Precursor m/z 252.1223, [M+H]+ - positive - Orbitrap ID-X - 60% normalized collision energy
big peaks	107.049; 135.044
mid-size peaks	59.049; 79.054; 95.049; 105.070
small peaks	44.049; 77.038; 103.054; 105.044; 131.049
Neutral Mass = 251.1158
Precursor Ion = C13H18NO4+
Fragments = 135.044 C8H7O2+; 107.049 C7H7O+; 95.049 C6H7O+; 79.054 C6H7+; 59.049 C3H7O+
Formula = C13H17NO4
Rdbe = 6
Groups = carboxylic acid; amide; methoxy; benzene ring
Smiles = O=C(C(C)OC)N(C)Cc1ccc(C(=O)O)cc1
